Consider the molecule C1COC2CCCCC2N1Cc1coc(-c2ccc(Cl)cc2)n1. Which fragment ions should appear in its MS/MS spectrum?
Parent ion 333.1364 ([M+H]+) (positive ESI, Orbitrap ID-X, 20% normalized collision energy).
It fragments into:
mz: 333.1366, 192.0212, 164.0263, 137.0155
RelativeIntensity: 999, 371, 40, 21
assignment: C18H22ClN2O2+, C10H7ClNO+, C9H7ClN+, -
